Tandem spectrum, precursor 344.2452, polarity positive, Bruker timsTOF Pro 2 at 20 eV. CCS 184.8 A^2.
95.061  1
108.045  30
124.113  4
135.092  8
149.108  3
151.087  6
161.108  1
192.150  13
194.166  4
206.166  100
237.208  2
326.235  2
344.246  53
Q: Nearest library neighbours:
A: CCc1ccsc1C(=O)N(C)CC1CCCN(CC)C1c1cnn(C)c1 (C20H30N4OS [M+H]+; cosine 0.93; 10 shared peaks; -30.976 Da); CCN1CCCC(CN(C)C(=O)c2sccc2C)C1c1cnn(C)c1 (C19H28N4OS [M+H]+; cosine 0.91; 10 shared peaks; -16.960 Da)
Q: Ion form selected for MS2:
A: [M+H]+
Q: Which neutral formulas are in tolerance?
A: C11H31ClFN9 (+1.2 ppm), C19H29N5O (+2.1 ppm), C18H34ClN3O (-3.3 ppm), C13H31F2N5O3 (-4.6 ppm); 11 CHNOPSFCl formulas within 10 ppm
Q: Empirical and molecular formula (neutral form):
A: C19H29N5O
Q: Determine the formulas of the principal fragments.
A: 206.166 C12H20N3+; 192.150 C11H18N3+; 108.045 C6H6NO+
Q: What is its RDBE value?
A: 8
Q: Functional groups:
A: amide, tertiary amine, piperidine, pyrazole
Q: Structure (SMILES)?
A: CCN1CCCC(CN(C)C(=O)c2cc[nH]c2C)C1c1cnn(C)c1
